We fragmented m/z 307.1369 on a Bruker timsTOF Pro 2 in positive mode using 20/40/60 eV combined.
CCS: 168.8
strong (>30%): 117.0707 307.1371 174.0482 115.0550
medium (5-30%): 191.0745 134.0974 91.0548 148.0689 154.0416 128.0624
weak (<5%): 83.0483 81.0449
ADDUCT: [M+H]+
FORMULA: C15H16F2N4O
GROUPS: urea, benzene ring, pyrazole
SMILES: O=C(Nc1ccn(CC(F)F)n1)NC1Cc2ccccc2C1
